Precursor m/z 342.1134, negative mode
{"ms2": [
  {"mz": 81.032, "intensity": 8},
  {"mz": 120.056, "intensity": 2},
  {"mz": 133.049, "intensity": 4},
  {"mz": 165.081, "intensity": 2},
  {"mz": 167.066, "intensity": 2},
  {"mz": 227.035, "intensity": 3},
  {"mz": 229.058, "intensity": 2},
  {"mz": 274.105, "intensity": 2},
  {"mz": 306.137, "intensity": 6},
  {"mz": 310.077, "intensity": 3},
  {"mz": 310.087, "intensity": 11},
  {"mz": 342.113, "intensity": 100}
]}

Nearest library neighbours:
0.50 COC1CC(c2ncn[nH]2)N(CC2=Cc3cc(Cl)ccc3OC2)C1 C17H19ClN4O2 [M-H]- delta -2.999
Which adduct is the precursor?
[M-H]-
Write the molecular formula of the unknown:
C17H18ClN5O
Can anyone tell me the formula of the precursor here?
C17H17ClN5O-
Which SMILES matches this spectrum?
COC1CC(c2ncn[nH]2)N(Cc2ccc(Cl)c3cccnc23)C1
State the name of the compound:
5-chloro-8-{[(2S,4R)-4-methoxy-2-(1H-1,2,4-triazol-5-yl)pyrrolidin-1-yl]methyl}quinoline
Which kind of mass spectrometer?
Bruker timsTOF Pro 2
CE:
20/40/60 eV combined
CCS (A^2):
184.2
